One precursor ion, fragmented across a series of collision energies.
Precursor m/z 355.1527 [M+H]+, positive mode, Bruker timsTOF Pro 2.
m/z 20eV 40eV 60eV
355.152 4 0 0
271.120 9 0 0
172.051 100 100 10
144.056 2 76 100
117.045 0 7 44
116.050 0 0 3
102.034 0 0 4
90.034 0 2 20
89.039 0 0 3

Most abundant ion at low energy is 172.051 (C9H6N3O+); at high energy it is 144.056 (C8H6N3+).
Write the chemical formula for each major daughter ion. 172.051 C9H6N3O+; 144.056 C8H6N3+; 90.034 C6H4N+. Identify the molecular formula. C17H18N6O3. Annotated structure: Cc1noc(C2C(C)OCCN2C(=O)c2cccc(-c3ncn[nH]3)c2)n1.
